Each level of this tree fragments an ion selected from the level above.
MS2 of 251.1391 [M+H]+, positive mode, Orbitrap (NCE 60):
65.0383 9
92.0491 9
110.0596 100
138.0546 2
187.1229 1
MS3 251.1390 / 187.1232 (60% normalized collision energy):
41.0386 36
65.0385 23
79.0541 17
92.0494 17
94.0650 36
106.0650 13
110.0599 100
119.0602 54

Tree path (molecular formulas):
C13H19N2O3+, minus CH4O3 gives C12H15N2+
Q: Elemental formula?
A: C13H18N2O3
Q: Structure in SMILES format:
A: Cc1cccnc1C(=O)NC(CC(C)C)C(=O)O
